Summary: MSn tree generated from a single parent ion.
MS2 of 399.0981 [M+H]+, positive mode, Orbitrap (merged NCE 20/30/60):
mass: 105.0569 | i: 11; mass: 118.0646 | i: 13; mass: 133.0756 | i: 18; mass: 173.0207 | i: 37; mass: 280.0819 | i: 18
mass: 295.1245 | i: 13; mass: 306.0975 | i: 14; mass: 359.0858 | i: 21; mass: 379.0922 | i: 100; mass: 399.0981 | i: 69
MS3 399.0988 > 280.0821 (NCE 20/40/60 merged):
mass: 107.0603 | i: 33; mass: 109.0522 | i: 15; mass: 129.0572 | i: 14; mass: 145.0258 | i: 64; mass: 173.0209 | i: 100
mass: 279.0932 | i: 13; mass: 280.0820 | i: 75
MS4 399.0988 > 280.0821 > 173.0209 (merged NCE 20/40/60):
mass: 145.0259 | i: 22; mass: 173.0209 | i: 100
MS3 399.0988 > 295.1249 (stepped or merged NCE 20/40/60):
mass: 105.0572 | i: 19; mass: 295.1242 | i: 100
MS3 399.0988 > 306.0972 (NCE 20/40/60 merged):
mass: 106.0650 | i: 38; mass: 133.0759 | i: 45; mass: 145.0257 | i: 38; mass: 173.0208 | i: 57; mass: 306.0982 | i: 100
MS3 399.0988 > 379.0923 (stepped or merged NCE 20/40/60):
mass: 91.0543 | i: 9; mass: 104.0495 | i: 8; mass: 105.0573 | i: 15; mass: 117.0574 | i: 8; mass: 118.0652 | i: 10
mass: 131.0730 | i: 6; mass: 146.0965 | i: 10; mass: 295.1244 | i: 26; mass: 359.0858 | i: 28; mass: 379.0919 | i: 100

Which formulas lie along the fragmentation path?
C18H18F3N2O3S+ -(FH)-> C18H17F2N2O3S+
{"formula": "C18H17F3N2O3S", "smiles": "O=C(Nc1ccc(N2CCCCS2(=O)=O)cc1)c1ccccc1C(F)(F)F"}
